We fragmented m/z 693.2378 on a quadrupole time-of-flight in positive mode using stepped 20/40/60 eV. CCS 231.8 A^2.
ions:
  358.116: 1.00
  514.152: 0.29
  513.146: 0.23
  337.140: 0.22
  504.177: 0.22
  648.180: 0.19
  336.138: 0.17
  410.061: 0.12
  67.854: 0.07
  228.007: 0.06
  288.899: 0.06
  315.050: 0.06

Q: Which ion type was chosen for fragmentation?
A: [2M+Na]+
Q: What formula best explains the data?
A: C17H16F3N3O
Q: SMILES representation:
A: O=C(Nc1ccn(CC(F)(F)F)n1)C1CC12CCc1ccccc12
Q: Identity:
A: N-[1-(2,2,2-trifluoroethyl)-1H-pyrazol-3-yl]-2',3'-dihydrospiro[cyclopropane-1,1'-indene]-3-carboxamide
